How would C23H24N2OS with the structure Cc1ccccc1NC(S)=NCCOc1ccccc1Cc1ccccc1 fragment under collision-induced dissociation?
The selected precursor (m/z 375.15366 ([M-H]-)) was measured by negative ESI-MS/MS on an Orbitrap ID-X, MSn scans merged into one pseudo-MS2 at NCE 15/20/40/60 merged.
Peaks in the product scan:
183.08134 [100] (C13H11O-), 131.06132 [6] (C8H7N2-), 182.07385 [5] (C13H10O-), 106.04256 [3] (C7H6O-)
